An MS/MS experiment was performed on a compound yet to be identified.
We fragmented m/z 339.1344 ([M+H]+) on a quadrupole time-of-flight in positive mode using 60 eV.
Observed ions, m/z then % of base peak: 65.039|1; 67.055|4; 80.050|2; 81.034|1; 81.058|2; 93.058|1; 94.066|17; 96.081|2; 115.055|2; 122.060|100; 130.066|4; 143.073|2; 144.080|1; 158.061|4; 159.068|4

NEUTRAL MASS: 338.1267
PRECURSOR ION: C19H19N2O4+
FRAGMENTS: 159.068 C10H9NO+; 158.061 C10H8NO+; 130.066 C9H8N+; 122.060 C7H8NO+; 94.066 C6H8N+
FORMULA: C19H18N2O4
RDBE: 12
GROUPS: carboxylic acid, amide, benzene ring
SMILES: Cc1cc(C(=O)Nc2ccc(OCC(=O)O)c3ccccc23)c(C)[nH]1
